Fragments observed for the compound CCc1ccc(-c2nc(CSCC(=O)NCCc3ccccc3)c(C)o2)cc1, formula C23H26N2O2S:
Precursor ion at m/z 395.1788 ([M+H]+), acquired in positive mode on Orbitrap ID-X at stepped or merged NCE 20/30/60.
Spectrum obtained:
- TALL [> 30 %]: 132.0807	200.1074
- MEDIUM [5–30 %]: 395.1802
- SHORT [≤ 5 %]: 43.0177
